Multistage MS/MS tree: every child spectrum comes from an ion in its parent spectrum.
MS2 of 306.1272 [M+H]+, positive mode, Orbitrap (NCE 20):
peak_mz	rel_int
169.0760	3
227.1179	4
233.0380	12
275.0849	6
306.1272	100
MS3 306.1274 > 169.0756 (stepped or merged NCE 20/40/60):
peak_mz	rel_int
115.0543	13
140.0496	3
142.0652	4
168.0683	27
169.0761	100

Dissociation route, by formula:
C15H20N3O2S+ -(C4H11NO2S)-> C11H9N2+
Elemental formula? C15H19N3O2S. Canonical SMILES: CNS(=O)(=O)c1cccnc1Nc1cccc(C(C)C)c1.
